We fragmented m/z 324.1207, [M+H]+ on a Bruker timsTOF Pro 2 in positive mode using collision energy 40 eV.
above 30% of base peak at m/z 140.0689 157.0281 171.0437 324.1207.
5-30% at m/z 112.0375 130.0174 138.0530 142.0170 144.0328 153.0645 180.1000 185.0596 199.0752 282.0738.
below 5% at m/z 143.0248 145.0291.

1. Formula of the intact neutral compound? C12H17ClF3N5
2. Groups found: tertiary amine; aniline nitrogen; pyrimidine; trifluoromethyl; aryl chloride
3. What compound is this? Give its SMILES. CC1CN(CC(F)(F)F)CCN(c2ncnc(N)c2Cl)C1
4. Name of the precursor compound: 5-chloro-6-[6-methyl-4-(2,2,2-trifluoroethyl)-1,4-diazepan-1-yl]pyrimidin-4-amine
